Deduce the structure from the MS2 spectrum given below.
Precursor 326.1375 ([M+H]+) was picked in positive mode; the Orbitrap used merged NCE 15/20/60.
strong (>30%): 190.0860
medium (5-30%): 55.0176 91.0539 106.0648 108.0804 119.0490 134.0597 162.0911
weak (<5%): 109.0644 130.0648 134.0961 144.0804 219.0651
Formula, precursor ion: C19H20NO4+
Interpreted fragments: 190.0860 C11H12NO2+, 162.0911 C10H12NO+, 134.0597 C8H8NO+, 119.0490 C8H7O+, 108.0804 C7H10N+, 106.0648 C7H8N+, 91.0539 C7H7+, 55.0176 C3H3O+
Suggest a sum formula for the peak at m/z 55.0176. C3H3O+
Composition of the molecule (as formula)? C19H19NO4
Note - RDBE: 11
Which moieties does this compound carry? ester; amide; ketone; benzene ring
Annotated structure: Cc1ccccc1NC(=O)CCC(=O)OCC(=O)c1ccccc1
Which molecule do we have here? 2-oxo-2-phenylethyl 4-oxo-4-(2-toluidino)butanoate
